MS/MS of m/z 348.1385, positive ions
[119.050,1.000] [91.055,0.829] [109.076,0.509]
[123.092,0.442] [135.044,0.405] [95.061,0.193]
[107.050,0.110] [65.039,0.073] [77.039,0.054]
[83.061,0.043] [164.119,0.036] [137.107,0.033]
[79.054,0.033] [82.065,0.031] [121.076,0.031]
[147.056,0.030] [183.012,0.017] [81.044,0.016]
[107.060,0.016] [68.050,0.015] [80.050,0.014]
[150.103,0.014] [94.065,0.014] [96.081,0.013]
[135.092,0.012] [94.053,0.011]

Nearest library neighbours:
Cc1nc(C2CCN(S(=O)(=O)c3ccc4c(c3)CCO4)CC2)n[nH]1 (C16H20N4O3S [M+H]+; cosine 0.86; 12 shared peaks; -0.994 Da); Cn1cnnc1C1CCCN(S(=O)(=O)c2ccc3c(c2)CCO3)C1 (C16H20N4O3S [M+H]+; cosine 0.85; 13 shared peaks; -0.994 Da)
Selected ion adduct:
[M+H]+
So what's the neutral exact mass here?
347.1304
Formulas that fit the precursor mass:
C17H19ClFN5 (-0.2 ppm), C17H21N3O3S (+2.5 ppm), C13H27ClFNO4S (-6.1 ppm); 73 CHNOPSFCl formulas within 10 ppm
Composition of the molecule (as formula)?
C17H21N3O3S
Calculated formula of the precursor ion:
C17H22N3O3S+
Label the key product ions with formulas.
123.092 C7H11N2+; 119.050 C8H7O+; 109.076 C6H9N2+; 95.061 C5H7N2+; 91.055 C7H7+
What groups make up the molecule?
sulfonamide, benzene ring, piperidine, pyrazole
Please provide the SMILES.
Cn1nccc1C1CCN(S(=O)(=O)c2ccc3c(c2)CCO3)CC1
Which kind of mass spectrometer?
Bruker timsTOF Pro 2
CE:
60 eV
Collision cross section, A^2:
187.7
